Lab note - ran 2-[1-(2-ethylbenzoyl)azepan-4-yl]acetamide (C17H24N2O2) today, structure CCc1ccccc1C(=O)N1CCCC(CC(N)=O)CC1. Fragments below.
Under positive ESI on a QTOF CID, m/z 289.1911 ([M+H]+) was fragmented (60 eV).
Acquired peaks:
strong (>30%): 77.0391 79.0548 103.0547 105.0704
medium (5-30%): 91.0546 115.0547 133.0652
Ion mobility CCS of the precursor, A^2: 166.6
